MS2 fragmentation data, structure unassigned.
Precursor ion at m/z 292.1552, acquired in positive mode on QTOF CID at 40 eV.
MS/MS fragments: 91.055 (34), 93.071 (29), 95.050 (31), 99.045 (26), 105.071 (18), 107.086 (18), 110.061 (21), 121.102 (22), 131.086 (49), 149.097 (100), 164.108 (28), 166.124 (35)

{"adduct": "[M+H]+", "formula": "C16H21NO4", "smiles": "CC1(C)Cc2occc2CN(C(=O)C2CC(C(=O)O)C2)C1", "name": "(1s,3s)-3-{7,7-dimethyl-4H,5H,6H,7H,8H-furo[3,2-c]azepine-5-carbonyl}cyclobutane-1-carboxylic acid"}
